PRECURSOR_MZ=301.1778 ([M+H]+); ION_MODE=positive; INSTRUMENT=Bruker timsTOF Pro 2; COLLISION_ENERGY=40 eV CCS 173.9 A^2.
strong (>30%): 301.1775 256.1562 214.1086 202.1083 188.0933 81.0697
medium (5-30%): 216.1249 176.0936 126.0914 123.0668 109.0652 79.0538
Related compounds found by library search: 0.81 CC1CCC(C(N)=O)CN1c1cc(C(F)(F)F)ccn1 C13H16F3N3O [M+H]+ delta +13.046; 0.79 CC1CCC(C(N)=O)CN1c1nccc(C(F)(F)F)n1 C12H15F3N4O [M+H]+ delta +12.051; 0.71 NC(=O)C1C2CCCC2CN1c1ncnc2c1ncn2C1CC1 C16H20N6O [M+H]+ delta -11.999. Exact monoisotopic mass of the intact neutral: 300.1699. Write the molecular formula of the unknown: C15H20N6O. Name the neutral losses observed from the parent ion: CH3NO (formamide (or NH3 + CO)) to 256.1562. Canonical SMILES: Cc1nccn1-c1cncc(N2CC(C(N)=O)CCC2C)n1.
